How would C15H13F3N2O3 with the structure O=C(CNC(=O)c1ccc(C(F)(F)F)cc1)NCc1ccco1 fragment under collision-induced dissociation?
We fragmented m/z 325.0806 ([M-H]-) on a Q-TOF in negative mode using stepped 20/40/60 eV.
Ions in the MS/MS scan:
strong (>30%): 145.0273 [C7H4F3-] 325.0807 [C15H12F3N2O3-]
medium (5-30%): 96.0460 [C5H6NO-] 179.0457 [C8H7N2O3-] 184.0375 [C9H5F3N-] 202.0483 [C9H7F3NO-] 228.0279 [C10H5F3NO2-]
weak (<5%): 151.0518 [C7H7N2O2-] 212.0318 245.0544 [C10H8F3N2O2-]
CCS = 172.9
